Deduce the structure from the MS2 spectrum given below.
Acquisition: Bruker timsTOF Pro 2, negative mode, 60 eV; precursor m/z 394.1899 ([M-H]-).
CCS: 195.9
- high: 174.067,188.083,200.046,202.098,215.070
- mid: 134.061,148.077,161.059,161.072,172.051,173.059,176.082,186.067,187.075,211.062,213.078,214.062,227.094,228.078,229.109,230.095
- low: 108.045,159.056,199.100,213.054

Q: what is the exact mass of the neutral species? 395.1957. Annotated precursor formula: C21H24N5O3-. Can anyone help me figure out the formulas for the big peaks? 228.078 C12H10N3O2-, 202.098 C11H12N3O-, 188.083 C10H10N3O-, 186.067 C10H8N3O-, 176.082 C9H10N3O-, 174.067 C9H8N3O-, 161.059 C10H9O2-, 148.077 C9H10NO-. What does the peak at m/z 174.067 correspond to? C9H8N3O-. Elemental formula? C21H25N5O3. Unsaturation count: 12. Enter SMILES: CNC(=O)c1cccc(CNC(=O)CCc2c(C)c3c(C)nn(C)c3[nH]c2=O)c1.
